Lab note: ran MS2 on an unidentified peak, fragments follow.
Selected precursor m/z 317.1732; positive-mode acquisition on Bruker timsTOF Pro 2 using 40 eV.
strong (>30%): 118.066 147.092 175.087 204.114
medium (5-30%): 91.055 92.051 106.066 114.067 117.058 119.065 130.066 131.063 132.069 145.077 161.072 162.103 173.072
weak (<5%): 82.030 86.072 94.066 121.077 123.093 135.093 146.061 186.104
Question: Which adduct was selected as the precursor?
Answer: [M+H]+
Question: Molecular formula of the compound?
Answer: C15H20N6O2
Question: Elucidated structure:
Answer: CN(C)c1noc(CNC2CC(=O)N(C)C2c2cccnc2)n1
